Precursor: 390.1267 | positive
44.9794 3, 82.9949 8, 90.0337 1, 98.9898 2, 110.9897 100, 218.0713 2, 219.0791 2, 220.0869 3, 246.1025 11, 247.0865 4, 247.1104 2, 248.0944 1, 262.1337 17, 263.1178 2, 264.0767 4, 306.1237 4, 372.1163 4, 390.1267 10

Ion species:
[M+H]+
Which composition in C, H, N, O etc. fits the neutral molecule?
C22H19N3O2S
Functional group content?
amide, benzene ring, thiophene
What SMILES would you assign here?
CC(C)c1ccc(NC(=O)c2cccs2)c(-c2nc3ccccc3[nH]c2=O)c1
Which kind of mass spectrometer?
Orbitrap ID-X, MSn scans merged into one pseudo-MS2
CE:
NCE 20/30/40/60 merged
